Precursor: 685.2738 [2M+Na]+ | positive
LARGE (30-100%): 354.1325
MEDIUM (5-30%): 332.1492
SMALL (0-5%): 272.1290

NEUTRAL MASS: 331.1420
FORMULA: C18H21NO5
PRECURSOR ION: C36H42N2NaO10+
RDBE: 9
SMILES: COC(=O)C(CC(C)C)N(C)C(=O)c1cc2ccccc2c(=O)o1
INSTRUMENT: Bruker timsTOF Pro 2
COLLISION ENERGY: 20/40/60 eV combined
CCS: 254.3
